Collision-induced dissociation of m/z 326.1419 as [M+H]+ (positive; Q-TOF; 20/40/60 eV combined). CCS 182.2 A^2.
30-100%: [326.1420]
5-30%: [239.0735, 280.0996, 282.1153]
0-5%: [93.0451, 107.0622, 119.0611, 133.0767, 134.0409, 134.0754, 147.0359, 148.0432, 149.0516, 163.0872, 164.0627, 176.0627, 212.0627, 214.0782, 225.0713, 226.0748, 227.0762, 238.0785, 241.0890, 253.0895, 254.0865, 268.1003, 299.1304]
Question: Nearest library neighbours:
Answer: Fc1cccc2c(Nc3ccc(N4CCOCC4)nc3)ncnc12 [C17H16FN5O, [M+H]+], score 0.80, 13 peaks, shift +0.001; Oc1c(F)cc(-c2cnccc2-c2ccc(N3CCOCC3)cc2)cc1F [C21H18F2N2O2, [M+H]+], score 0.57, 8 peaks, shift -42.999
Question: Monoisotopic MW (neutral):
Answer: 325.1339
Question: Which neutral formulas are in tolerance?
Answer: C17H16FN5O (+2.3 ppm), C18H25Cl2N (-5.5 ppm), C16H20FNO5 (+6.4 ppm), C14H22F3NO2S (+7.0 ppm); 38 CHNOPSFCl formulas within 10 ppm
Question: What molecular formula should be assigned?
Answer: C17H16FN5O
Question: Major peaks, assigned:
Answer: 282.1153 C15H13FN5+; 280.0996 C15H11FN5+; 268.1003 C14H11FN5+; 239.0735 C13H8FN4+
Question: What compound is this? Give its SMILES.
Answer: Fc1ccc2ncnc(Nc3ccc(N4CCOCC4)nc3)c2c1
